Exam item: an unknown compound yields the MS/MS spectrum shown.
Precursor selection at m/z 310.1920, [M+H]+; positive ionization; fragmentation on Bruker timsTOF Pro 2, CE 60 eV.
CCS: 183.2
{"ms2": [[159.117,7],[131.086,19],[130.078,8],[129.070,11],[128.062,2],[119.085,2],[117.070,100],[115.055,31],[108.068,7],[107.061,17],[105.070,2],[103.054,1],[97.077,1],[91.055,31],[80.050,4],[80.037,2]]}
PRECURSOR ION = C19H24N3O+
DIAGNOSTIC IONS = 91.055 = benzyl/tropylium
FORMULA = C19H23N3O
RDBE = 10
SMILES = CC(NC(=O)C(C)c1cncnc1)c1ccc2c(c1)CCCC2
